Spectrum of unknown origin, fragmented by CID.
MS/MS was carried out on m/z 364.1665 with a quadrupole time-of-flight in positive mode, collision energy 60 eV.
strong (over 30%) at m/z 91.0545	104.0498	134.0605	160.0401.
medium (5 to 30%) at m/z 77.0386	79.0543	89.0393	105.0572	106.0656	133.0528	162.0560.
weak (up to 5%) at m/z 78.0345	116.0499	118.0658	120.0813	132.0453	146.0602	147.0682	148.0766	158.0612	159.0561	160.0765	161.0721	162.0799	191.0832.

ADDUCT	[M+H]+
FORMULA	C21H21N3O3
GROUPS	amide; lactam; benzene ring; pyridine; furan
SMILES	Cc1ccc2oc(C(=O)N(C)C3CCN(Cc4ccccc4)C3=O)cc2n1
